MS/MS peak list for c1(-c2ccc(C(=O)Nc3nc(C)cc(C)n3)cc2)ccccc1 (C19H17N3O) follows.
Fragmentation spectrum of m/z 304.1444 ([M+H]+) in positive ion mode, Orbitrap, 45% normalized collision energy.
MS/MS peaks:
over 30%: 181.0650 [C13H9O+] | 5 to 30%: 125.0709	153.0700 [C12H9+] | up to 5%: 286.1346 [C19H16N3+]
